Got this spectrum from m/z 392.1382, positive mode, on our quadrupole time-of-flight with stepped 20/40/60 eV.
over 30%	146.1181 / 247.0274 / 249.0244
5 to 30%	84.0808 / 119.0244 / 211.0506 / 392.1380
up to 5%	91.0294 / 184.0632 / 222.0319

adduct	[M+H]+
neutral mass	391.1299
precursor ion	C19H23ClN3O4+
fragments	247.0274 C12H8ClN2O2+, 211.0506 C12H7N2O2+, 146.1181 C7H16NO2+, 119.0244 C6H3N2O+, 91.0294 C5H3N2+, 84.0808 C5H10N+
diagnostic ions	84.0808 = tetrahydropyridinium (piperidine type)
formula	C19H22ClN3O4
rdbe	10
groups	alcohol; urea; benzene ring; pyridine; piperidine; aryl chloride
name	N-[2-(2-chlorophenoxy)pyridin-4-yl]-3-(2-hydroxyethoxy)piperidine-1-carboxamide
smiles	c1ccc(Oc2cc(NC(=O)N3CCCC(OCCO)C3)ccn2)c(Cl)c1
